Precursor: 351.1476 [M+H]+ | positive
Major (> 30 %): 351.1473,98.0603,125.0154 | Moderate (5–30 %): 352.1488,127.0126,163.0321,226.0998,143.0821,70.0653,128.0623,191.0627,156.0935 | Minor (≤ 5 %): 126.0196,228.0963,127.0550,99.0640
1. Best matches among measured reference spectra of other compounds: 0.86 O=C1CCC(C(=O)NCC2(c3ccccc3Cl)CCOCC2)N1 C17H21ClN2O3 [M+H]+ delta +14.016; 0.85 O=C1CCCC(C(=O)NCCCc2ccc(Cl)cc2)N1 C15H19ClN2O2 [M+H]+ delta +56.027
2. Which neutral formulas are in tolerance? C10H23N8O2PS (+0.3 ppm), C11H22F4N4O2S (+1.0 ppm), C18H23ClN2O3 (+1.7 ppm), C12H22N4O8 (-9.8 ppm); 75 CHNOPSFCl formulas within 10 ppm
3. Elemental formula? C18H23ClN2O3
4. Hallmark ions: 125.0154 = chlorobenzyl
5. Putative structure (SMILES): O=C1CCCC(C(=O)NCC2(c3ccc(Cl)cc3)CCOCC2)N1
6. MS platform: Bruker timsTOF Pro 2
7. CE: stepped 20/40/60 eV
8. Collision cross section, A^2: 177.1
